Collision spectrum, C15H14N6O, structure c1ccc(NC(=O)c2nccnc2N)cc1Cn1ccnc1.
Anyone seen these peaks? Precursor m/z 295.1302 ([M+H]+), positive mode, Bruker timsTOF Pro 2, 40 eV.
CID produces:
major (>30%) at m/z 182.072 184.088 185.084 210.067 227.093.
moderate (5-30%) at m/z 94.040 106.065 132.045 155.061 157.076 159.056 169.065 171.056 183.070 198.067 200.083 209.083 212.070 225.078 226.085.
